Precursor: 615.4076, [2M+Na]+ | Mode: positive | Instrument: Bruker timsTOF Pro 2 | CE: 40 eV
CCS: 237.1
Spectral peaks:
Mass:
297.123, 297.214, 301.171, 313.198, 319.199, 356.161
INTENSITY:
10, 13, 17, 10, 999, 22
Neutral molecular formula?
C16H28N2O3
Assigned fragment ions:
319.199 C16H28N2NaO3+
